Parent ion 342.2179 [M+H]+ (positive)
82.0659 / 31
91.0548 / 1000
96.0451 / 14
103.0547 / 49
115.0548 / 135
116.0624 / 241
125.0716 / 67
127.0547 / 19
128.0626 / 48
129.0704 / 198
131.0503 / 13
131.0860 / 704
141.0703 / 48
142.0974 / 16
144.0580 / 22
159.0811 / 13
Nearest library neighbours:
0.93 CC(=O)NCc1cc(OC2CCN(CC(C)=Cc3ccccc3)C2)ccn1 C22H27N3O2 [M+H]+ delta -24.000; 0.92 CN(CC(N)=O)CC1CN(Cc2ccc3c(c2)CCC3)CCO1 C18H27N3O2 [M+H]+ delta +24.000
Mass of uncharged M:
341.2103
Candidate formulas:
C20H27N3O2 (+0.9 ppm), C10H28FN9OS (-4.5 ppm), C13H24FN9O (+5.4 ppm), C15H33FNO4P (-7.3 ppm), C17H31N3O2S (-9.0 ppm); 28 CHNOPSFCl formulas within 10 ppm
Empirical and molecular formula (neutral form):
C20H27N3O2
Annotate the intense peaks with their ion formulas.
141.0703 C11H9+, 131.0860 C10H11+, 129.0704 C10H9+, 125.0716 C6H9N2O+, 116.0624 C9H8+, 115.0548 C9H7+, 103.0547 C8H7+, 91.0548 C7H7+
Double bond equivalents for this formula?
9
Deduced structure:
CC(C)N1C(=O)NC2CN(C(=O)c3ccccc3C3(C)CC3)CCC21
Instrument:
Bruker timsTOF Pro 2
Which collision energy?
60 eV
CCS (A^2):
179.2
